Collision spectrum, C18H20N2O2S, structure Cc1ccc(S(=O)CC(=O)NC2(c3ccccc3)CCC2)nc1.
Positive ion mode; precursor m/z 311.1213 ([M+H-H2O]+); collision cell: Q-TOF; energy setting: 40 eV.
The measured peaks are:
283.089 Th, 47
186.092 Th, 360
159.068 Th, 329
158.097 Th, 881
158.060 Th, 194
143.073 Th, 132
142.078 Th, 79
141.072 Th, 108
131.086 Th, 196
130.066 Th, 1000
129.071 Th, 140
126.037 Th, 247
125.030 Th, 134
118.078 Th, 204
117.071 Th, 47
105.070 Th, 157
CCS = 169.2
